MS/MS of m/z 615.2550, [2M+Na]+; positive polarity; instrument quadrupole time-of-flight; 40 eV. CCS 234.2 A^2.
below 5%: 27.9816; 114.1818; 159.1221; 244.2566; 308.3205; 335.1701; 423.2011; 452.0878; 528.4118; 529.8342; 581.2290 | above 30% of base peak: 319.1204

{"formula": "C15H18F2N2O2", "precursor_ion": "C30H36F4N4NaO4+"}
